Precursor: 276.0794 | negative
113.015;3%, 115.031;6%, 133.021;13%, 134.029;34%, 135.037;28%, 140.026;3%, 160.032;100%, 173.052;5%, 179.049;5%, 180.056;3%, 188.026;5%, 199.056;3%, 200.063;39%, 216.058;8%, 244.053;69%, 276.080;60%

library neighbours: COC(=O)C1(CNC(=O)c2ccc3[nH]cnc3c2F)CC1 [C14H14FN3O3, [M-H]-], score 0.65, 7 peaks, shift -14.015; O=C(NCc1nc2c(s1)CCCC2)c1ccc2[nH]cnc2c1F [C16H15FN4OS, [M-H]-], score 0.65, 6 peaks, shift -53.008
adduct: [M-H]-
candidate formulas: C13H12FN3O3 (+1.5 ppm), C11H14F3N3S (+2.2 ppm), C21H11N (-8.9 ppm), C9H18ClF2NO4 (-9.3 ppm); 33 CHNOPSFCl formulas within 10 ppm
formula: C13H12FN3O3
smiles: COC(=O)C1(NC(=O)c2cc(F)cc3[nH]cnc23)CC1
instrument: Bruker timsTOF Pro 2
collision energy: stepped 20/40/60 eV
ccs: 162.2
